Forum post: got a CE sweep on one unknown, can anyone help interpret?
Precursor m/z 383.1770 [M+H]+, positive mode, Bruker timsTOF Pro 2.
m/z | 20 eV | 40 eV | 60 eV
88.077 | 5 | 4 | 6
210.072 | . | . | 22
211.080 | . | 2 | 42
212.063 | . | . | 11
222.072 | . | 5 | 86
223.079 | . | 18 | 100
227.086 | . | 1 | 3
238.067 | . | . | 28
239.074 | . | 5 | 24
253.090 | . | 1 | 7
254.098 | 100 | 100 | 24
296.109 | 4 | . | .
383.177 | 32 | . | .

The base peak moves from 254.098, C16H13FNO+, at the lowest energy to 223.079, C15H10FN+, at the highest.
Q: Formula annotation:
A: C22H23FN2O3
Q: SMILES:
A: c1cc(-c2[nH]c3ccc(F)cc3c2CCC(=O)N2CCOCC2)ccc1OC
